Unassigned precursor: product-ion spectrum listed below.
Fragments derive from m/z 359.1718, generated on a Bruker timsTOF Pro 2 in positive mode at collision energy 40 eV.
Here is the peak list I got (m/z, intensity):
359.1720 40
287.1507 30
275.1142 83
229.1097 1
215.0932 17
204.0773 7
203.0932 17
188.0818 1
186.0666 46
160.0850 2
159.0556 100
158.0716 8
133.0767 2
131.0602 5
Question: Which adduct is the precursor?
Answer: [M+H]+
Question: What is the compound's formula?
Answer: C18H22N4O4
Question: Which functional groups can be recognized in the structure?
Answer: carboxylic acid; amide; benzene ring
Question: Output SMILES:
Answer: Cc1cc(-n2cncn2)ccc1C(=O)N(CCC(=O)O)C1CCOCC1
